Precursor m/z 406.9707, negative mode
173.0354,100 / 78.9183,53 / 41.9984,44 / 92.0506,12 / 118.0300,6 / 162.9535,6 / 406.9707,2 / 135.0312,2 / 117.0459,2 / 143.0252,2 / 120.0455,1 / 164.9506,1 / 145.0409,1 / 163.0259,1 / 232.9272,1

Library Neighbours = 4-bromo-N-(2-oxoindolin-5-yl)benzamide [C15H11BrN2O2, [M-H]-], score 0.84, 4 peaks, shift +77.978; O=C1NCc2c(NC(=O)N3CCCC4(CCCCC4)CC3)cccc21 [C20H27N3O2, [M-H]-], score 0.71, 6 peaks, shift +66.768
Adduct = [M-H]-
Formula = C16H13BrN2O4S
Fragments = 173.0354 C9H5N2O2-, 118.0300 C7H4NO-, 92.0506 C6H6N-, 78.9183 Br-, 41.9984 CNO-
Diagnostic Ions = 78.9183 = bromide, 41.9984 = cyanate
Rdbe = 11
Smiles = CS(=O)(=O)c1ccc(Br)c(C(=O)Nc2ccc3c(c2)C(=O)NC3)c1
Instrument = Orbitrap ID-X, MSn scans merged into one pseudo-MS2
Collision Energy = NCE 20/30/40/60 merged
